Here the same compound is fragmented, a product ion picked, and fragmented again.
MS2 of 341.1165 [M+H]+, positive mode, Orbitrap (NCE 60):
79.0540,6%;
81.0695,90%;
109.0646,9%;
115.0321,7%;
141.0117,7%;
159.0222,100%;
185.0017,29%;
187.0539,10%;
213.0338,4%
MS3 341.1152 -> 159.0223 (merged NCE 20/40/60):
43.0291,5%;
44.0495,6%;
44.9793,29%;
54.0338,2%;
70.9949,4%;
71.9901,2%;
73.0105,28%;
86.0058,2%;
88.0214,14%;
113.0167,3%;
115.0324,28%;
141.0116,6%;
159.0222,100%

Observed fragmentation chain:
C15H21N2O5S+ -(C10H14O3)-> C5H7N2O2S+
Formula: C15H20N2O5S
Smiles: CCOC(=O)c1sc(NC(=O)C2CCCCC2C(=O)O)nc1C
